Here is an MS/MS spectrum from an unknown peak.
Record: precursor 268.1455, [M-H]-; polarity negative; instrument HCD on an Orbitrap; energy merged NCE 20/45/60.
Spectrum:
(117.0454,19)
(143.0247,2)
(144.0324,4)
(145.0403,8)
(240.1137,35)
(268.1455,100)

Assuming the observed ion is [M-H]-, M is 268.1455 + 1.0073 = 269.1528 Da.
Candidate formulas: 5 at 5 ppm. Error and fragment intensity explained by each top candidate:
C16H19N3O -0.1 ppm, 100%
C8H21ClFN7 -1.2 ppm, 66%
C8H23N5O3S +2.3 ppm, 51%
C13H20FN3O2 -4.4 ppm, 79%
Scoring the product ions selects C16H19N3O (mass error -0.1 ppm, RDBE 9).
Major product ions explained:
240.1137 C14H14N3O-, loss of ethylene (C2H4)
145.0403 C8H5N2O-, loss of C8H13N
144.0324 C8H4N2O-, loss of C8H14N
117.0454 C7H5N2-, loss of C9H13NO
The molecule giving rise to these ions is O=C(c1c[nH]c2cccnc12)N1CCCC1C1CCC1 (C16H19N3O).
